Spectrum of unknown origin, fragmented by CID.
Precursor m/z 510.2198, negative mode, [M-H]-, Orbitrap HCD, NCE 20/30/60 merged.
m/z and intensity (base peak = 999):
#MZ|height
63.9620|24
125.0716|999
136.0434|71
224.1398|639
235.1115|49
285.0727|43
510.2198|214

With [M-H]- as the ion type, we get M = 510.2198 + 1.0073 = 511.2271.
Accurate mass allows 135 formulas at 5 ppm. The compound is C23H37N5O4S2 (-3.2 ppm, 8 rings plus double bonds).
How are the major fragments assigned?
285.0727 C12H17N2O2S2-, loss of C11H19N3O2
224.1398 C11H18N3O2-, loss of C12H18N2O2S2
136.0434 C4H10NO2S-, loss of C19H26N4O2S
125.0716 C6H9N2O-, loss of C17H27N3O3S2
Substructures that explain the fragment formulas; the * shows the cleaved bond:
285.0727 *SC(*)(CNS(=O)(=O)CCNCC)c1ccccc1
224.1398 *C(=NN(*)C(=O)C(C)(C)C)NC(=O)C(C)(C)C
136.0434 *S(=O)(=O)CCNCC
125.0716 *N=C(*)NC(=O)C(C)(C)C
Likely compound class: Benzenoids / Benzene and substituted derivatives
The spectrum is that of Litronesib, C23H37N5O4S2, SMILES CCNCCS(=O)(=O)NCC1(c2ccccc2)SC(NC(=O)C(C)(C)C)=NN1C(=O)C(C)(C)C.
